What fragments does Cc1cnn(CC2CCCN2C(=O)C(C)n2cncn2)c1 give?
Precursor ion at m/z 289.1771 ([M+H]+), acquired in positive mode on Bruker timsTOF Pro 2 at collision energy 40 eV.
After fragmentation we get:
DOMINANT: m/z 84.0809 [C5H10N+],96.0560 [C4H6N3+],207.1245 [C10H15N4O+]
INTERMEDIATE: m/z 69.0452 [C3H5N2+],82.0654 [C5H8N+],110.0967 [C7H12N+],112.0759 [C6H10NO+],138.0918 [C8H12NO+]
Collision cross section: 167.7
